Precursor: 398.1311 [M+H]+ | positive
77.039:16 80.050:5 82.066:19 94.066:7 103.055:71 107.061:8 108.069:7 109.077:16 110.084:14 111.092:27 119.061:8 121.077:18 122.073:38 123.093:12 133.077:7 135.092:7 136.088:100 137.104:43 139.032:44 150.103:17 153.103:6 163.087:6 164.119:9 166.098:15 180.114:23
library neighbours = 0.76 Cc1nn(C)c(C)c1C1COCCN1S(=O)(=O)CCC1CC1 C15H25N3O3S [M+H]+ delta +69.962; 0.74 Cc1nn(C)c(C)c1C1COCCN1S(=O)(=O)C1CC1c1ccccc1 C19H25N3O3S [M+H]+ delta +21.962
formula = C18H24ClN3O3S
precursor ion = C18H25ClN3O3S+
fragments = 180.114 C9H14N3O+; 111.092 C6H11N2+; 103.055 C8H7+
smiles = Cc1nn(C)c(C)c1C1COCCN1S(=O)(=O)CCc1ccccc1Cl
instrument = Bruker timsTOF Pro 2
collision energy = 60 eV
ccs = 187.6
